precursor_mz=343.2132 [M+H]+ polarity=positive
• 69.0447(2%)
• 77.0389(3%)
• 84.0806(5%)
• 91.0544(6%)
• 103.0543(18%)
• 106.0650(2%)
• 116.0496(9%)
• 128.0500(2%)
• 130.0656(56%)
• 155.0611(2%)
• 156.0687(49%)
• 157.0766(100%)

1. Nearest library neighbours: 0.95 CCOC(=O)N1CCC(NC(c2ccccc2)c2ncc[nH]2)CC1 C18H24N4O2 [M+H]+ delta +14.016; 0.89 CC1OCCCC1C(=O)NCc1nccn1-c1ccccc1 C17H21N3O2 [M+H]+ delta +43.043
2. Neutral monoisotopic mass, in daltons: 342.2056
3. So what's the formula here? C19H26N4O2
4. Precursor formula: C19H27N4O2+
5. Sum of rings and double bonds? 9
6. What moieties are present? secondary amine, carbamate, benzene ring, piperidine, imidazole
7. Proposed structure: CC(C)OC(=O)N1CCC(NC(c2ccccc2)c2ncc[nH]2)CC1
8. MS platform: Bruker timsTOF Pro 2
9. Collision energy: 60 eV
10. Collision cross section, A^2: 182.2
